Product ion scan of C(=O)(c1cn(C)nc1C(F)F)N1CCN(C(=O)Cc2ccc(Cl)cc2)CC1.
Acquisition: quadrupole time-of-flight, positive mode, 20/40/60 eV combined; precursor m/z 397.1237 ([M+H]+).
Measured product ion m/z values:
m/z = 125.015 139.030 141.047 159.037 176.083 205.109 222.067 225.116 245.122 377.119 397.125
INTENSITY = 18 3 20 100 4 6 5 4 7 38 9
Ion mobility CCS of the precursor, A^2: 186.7
